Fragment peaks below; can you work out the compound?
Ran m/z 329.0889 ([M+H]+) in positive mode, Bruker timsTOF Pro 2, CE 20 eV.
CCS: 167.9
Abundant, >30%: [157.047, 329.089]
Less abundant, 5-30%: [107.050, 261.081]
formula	C13H14F2N4O2S
smiles	Cc1nnc(SCc2ccc(OC(F)F)cc2)n1CC(N)=O
